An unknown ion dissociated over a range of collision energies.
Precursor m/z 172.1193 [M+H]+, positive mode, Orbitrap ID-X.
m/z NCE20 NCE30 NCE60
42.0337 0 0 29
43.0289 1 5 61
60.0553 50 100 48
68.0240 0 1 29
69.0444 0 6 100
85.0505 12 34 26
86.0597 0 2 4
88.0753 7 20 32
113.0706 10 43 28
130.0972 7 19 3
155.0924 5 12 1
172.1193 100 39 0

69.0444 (C3H5N2+) becomes the base peak at high energy, while 172.1193 (C6H14N5O+) holds that role at low energy.
1. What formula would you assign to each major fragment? 155.0924 C6H11N4O+, 113.0706 C5H9N2O+, 88.0753 C4H10NO+, 85.0505 C2H5N4+, 69.0444 C3H5N2+, 68.0240 C2H2N3+, 60.0553 CH6N3+, 43.0289 CH3N2+
2. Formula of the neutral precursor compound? C6H13N5O
3. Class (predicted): Organic nitrogen compounds > Organonitrogen compounds > Guanidines
4. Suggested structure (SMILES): N=C(N=C(N)N)N1CCOCC1
